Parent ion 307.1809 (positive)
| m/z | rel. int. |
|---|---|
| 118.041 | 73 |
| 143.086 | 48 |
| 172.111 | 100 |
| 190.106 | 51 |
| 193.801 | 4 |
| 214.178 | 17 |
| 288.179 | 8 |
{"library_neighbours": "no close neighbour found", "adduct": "[M+H]+", "neutral_mass": "306.1744", "formula": "C17H23FN2O2", "smiles": "O=C(c1ccc(CN2CCCC2)cc1)N1CC(F)CC1CO", "name": "[(2S,4S)-4-fluoro-1-{4-[(pyrrolidin-1-yl)methyl]benzoyl}pyrrolidin-2-yl]methanol", "instrument": "Bruker timsTOF Pro 2", "collision_energy": "40 eV", "ccs": "195.9"}
